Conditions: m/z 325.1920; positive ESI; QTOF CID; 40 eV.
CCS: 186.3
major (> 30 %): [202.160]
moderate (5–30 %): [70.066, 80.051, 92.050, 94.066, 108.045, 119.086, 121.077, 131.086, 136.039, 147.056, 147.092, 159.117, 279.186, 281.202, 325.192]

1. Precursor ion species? [M+H]+
2. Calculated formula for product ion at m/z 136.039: C7H6NO2+
3. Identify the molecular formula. C20H24N2O2
4. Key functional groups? carboxylic acid; tertiary amine; benzene ring; pyridine; piperidine
5. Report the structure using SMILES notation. Cc1cc(C)cc(C2CCN(Cc3ncccc3C(=O)O)CC2)c1
